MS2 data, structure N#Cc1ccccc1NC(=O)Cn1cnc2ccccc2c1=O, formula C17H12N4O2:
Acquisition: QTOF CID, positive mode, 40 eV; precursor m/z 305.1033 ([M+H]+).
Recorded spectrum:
129.045/100 C8H5N2+;
159.056/71 C9H7N2O+;
130.029/34 C8H4NO+;
147.056/16 C8H7N2O+;
131.061/10 C8H7N2+;
102.034/7 C7H4N+;
132.045/4 C8H6NO+;
104.050/3 C7H6N+
Collision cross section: 168.0
